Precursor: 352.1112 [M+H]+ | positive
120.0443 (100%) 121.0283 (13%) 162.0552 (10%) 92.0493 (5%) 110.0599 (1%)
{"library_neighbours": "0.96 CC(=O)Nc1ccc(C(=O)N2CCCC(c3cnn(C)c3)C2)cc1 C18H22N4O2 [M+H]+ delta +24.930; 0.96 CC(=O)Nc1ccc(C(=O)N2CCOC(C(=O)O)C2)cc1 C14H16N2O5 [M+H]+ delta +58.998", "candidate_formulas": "C19H17N3O2S (-0.6 ppm), C14H20F2NO5P (-2.3 ppm), C15H20ClF2NO4 (-2.8 ppm), C21H18ClNO2 (+3.8 ppm), C10H17F4N3O6 (-4.1 ppm); 44 CHNOPSFCl formulas within 5 ppm", "formula": "C19H17N3O2S", "fragments": "162.0552 C9H8NO2+, 120.0443 C7H6NO+, 92.0493 C6H6N+", "class": "Benzenoids > Benzene and substituted derivatives > Anilides", "name": "4-(Acetylamino)-N-[2-amino-5-(2-thienyl)phenyl]benzamide", "smiles": "CC(=O)Nc1ccc(C(=O)Nc2cc(-c3cccs3)ccc2N)cc1", "instrument": "Orbitrap ID-X", "collision_energy": "60% (normalized)"}
